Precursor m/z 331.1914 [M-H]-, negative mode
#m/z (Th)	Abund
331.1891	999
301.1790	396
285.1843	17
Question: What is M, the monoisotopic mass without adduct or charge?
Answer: 332.1988
Question: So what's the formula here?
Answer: C20H28O4
Question: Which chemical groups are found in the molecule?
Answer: carboxylic acid; alcohol; furan
Question: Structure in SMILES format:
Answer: CC1CCC2(CO)C(C(=O)O)=CCCC2C1(C)CCc1ccoc1
Question: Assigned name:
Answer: Hautriwaic acid
Question: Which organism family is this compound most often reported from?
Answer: Asteraceae
Question: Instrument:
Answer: Orbitrap ID-X, MSn scans merged into one pseudo-MS2
Question: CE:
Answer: NCE 20/40/45/60 merged
